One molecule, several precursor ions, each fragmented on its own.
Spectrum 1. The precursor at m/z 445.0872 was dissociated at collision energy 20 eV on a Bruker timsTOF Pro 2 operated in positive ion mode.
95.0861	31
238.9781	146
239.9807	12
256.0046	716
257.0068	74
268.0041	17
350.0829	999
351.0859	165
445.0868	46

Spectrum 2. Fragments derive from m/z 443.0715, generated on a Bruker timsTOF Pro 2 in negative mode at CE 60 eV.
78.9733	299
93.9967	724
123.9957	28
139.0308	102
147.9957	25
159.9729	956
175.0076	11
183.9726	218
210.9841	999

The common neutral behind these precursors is 444.0799 from 445.0872 as [M+H]+; 444.0788 from 443.0715 as [M-H]-.
- Assigned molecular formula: C18H22Cl2N4O3S
- Annotate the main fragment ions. from the [M-H]- precursor, 210.9841 C9H5Cl2N2-; 139.0308 C9H3N2-; 93.9967 CH4NO2S-; 78.9733 HNO2S-
- Best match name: 1-(3,4-dichlorophenyl)-N-[(1-methanesulfonamidocyclohexyl)methyl]-1H-pyrazole-3-carboxamide
- Which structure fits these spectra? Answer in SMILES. CS(=O)(=O)NC1(CNC(=O)c2ccn(-c3ccc(Cl)c(Cl)c3)n2)CCCCC1
